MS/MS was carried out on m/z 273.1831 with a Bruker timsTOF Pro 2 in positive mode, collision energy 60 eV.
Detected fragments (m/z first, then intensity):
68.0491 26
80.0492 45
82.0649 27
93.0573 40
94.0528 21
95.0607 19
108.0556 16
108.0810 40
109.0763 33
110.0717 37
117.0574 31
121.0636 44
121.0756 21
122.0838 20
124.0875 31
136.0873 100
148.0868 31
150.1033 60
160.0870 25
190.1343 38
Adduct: [M+H]+
Formula: C14H20N6
Groups: aniline nitrogen, pyrrolidine, pyrimidine
Smiles: c1(C)nc(C)nc(N2CCC(c3nncn3C)C2)c1C
